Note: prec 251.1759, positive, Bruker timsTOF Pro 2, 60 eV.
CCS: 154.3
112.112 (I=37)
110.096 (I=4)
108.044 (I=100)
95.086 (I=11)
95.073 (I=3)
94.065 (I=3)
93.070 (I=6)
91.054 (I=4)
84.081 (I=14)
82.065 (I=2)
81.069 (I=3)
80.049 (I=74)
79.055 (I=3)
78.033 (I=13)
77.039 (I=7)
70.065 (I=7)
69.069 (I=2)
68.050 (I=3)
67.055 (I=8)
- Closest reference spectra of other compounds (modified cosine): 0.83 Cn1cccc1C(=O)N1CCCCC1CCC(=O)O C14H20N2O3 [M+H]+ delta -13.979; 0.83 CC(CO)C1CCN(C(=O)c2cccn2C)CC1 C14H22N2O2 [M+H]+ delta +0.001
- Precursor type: [M+H]+
- Identify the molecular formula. C14H22N2O2
- Precursor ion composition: C14H23N2O2+
- Structure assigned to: 3-(methoxymethyl)-1-(3-methyl-1H-pyrrole-2-carbonyl)azepane
- Assigned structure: C(OC)C1CCCCN(C(=O)c2[nH]ccc2C)C1
